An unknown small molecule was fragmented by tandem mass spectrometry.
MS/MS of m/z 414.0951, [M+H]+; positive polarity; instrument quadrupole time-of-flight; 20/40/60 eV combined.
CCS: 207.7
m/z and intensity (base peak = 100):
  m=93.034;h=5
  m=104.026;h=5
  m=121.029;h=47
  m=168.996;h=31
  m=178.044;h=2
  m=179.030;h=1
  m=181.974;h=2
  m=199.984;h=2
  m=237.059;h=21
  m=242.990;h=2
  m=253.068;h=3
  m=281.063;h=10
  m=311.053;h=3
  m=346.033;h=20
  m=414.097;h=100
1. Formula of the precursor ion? C20H20N3O3S2+
2. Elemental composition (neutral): C20H19N3O3S2
3. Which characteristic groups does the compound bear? amide, benzene ring
4. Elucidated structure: O=C(Nc1nc(-c2ccccc2)ns1)c1ccc(S(=O)(=O)C2CCCC2)cc1
